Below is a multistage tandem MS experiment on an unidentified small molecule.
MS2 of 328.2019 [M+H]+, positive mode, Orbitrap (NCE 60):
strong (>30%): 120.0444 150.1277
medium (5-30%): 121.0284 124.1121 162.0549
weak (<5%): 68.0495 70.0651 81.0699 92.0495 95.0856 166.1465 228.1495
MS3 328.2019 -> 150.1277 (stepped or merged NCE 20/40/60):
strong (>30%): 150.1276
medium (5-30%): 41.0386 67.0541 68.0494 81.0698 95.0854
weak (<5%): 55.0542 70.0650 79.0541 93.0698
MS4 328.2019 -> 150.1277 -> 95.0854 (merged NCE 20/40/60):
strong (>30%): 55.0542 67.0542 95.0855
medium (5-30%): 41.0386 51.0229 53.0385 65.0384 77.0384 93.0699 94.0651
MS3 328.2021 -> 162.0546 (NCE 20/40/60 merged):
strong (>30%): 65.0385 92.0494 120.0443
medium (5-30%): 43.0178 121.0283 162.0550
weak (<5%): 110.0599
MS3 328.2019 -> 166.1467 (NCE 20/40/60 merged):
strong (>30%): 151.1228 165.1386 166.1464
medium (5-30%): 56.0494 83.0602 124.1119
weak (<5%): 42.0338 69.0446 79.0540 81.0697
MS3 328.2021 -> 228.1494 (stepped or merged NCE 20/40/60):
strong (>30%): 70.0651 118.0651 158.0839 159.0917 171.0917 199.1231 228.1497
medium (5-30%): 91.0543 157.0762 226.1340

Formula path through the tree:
C19H26N3O2+ -(C9H10N2O2)-> C10H16N+ -(C3H5N)-> C7H11+
C19H26N3O2+ -(C10H18N2)-> C9H8NO2+
C19H26N3O2+ -(C9H8NO2)-> C10H18N2+
C19H26N3O2+ -(C5H8O2)-> C14H18N3+
Question: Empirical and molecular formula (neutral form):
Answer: C19H25N3O2
Question: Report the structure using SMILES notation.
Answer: CC(=O)Nc1ccc(C(=O)N2CC(N3CC4CCCC4C3)C2)cc1
